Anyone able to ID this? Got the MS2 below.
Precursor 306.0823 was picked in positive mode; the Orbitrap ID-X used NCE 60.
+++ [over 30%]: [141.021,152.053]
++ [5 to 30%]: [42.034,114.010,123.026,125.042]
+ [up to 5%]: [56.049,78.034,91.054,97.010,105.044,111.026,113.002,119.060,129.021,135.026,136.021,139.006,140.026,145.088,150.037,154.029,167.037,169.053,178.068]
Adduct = [M+H]+
Precursor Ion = C15H17ClN3S+
Formula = C15H16ClN3S
Groups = tertiary amine, pyridine, thiophene, aryl chloride
Smiles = Clc1cnccc1N1CC(N2CCc3sccc3C2)C1
